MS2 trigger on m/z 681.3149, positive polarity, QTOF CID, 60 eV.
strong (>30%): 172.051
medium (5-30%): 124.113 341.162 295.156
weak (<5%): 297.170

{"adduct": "[2M+H]+", "formula": "C18H20N4O3", "groups": "carboxylic acid, amide, benzene ring, pyrrolidine", "smiles": "n1(-c2ccc(C(=O)N3C(C(=O)O)CC4CCCCC43)cc2)cncn1"}
